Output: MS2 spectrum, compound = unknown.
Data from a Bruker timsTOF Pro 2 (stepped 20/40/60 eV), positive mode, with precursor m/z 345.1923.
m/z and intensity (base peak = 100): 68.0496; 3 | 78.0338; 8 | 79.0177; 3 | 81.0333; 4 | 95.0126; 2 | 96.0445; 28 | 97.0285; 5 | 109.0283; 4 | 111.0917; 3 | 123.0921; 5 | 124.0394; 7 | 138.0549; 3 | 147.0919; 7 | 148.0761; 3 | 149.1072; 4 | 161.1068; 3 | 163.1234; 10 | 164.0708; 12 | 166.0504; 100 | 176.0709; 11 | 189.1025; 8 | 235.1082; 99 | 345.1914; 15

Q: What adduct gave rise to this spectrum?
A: [M+H]+
Q: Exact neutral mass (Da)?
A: 344.1848
Q: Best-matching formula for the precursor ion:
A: C18H25N4O3+
Q: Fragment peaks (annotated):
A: 235.1082 C12H15N2O3+; 189.1025 C11H13N2O+; 176.0709 C10H10NO2+; 166.0504 C8H8NO3+; 164.0708 C9H10NO2+; 163.1234 C10H15N2+; 96.0445 C5H6NO+; 78.0338 C5H4N+
Q: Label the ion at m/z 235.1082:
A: C12H15N2O3+
Q: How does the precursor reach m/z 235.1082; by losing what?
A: C6H10N2
Q: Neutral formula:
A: C18H24N4O3
Q: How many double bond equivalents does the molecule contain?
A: 9
Q: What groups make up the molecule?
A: amide, pyrrolidine, furan, pyrazole
Q: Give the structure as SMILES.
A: CC(=O)NCc1ccc(C(=O)N2CCCC2c2c(C)nn(C)c2C)o1
Q: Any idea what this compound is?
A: N-({5-[2-(1,3,5-trimethyl-1H-pyrazol-4-yl)pyrrolidine-1-carbonyl]furan-2-yl}methyl)acetamide
